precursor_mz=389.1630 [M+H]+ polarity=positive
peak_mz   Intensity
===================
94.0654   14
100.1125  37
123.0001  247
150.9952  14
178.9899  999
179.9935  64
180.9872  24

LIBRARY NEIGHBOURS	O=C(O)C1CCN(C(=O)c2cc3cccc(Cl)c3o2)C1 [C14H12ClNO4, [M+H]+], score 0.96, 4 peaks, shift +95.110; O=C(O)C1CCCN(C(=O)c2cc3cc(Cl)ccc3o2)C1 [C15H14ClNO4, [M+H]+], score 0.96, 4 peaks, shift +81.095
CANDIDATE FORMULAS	C21H25ClN2O3 (+0.9 ppm), C18H29Cl2F3O (+2.5 ppm), C13H29ClN4O5S (+2.6 ppm), C21H25ClF4 (-6.1 ppm), C15H24N4O8 (-9.5 ppm); 115 CHNOPSFCl formulas within 10 ppm
FORMULA	C21H25ClN2O3
PRECURSOR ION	C21H26ClN2O3+
FRAGMENTS	178.9899 C9H4ClO2+; 123.0001 C7H4Cl+; 100.1125 C6H14N+
GROUPS	amide, benzene ring, piperidine, furan, aryl chloride
SMILES	O=C(c1cc2cc(Cl)ccc2o1)N1CCC(C(=O)N2CCCCCC2)CC1
NAME	1-[1-(5-chloro-1-benzofuran-2-carbonyl)piperidine-4-carbonyl]azepane
INSTRUMENT	Bruker timsTOF Pro 2
COLLISION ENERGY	60 eV
CCS	197.6
